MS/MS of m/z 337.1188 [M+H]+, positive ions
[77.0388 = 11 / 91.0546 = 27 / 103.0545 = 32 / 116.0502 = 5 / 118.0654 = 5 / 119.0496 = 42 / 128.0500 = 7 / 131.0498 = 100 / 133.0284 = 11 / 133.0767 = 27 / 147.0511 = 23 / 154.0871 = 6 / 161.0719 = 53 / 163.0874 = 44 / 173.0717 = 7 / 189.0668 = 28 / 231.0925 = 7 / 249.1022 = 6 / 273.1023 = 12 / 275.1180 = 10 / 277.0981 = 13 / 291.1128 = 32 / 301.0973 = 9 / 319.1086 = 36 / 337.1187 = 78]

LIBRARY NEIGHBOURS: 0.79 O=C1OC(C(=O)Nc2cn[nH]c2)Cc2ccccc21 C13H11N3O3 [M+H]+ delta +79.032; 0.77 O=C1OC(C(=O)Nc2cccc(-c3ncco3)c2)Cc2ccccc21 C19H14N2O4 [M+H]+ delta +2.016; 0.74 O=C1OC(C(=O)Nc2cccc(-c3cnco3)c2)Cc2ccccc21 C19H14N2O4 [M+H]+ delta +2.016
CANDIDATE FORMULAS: C13H21ClF4O3 (0.0 ppm), C19H16N2O4 (+1.5 ppm), C17H21O5P (-3.4 ppm), C11H21Cl2F3N4 (+5.9 ppm), C19H19ClF2O (+6.8 ppm); 79 CHNOPSFCl formulas within 10 ppm
FORMULA: C19H16N2O4
NEUTRAL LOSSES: H2O (water) to 319.1086
SMILES: O=C1CCc2cc(NC(=O)C3Cc4ccccc4C(=O)O3)ccc2N1
INSTRUMENT: Bruker timsTOF Pro 2
COLLISION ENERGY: 20/40/60 eV combined
CCS: 191.5
